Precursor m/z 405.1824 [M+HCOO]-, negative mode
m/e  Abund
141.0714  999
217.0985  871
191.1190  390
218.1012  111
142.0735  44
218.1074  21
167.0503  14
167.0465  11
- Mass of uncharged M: 360.1838
- Give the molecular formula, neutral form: C23H24N2O2
- Top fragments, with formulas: 217.0985 C12H13N2O2-; 191.1190 C11H15N2O-; 141.0714 C11H9-
- Ring/double-bond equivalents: 13
- What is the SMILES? c1cccc2cccc(CC(=O)NCC(=O)NCCCc3ccccc3)c12
- Which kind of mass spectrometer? Bruker timsTOF Pro 2
- Energy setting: 40 eV
- CCS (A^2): 198.4
